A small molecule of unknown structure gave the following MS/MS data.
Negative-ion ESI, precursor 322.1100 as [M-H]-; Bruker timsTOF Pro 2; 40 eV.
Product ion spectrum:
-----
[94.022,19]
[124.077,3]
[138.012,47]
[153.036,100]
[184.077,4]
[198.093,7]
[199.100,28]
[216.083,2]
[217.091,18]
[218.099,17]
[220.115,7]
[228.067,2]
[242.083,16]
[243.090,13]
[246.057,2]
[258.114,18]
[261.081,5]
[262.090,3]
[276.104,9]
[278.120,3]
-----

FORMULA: C16H18FNO5
SMILES: COC(=O)c1cc(F)cc(C(=O)N2CCCC(C)C2C(=O)O)c1
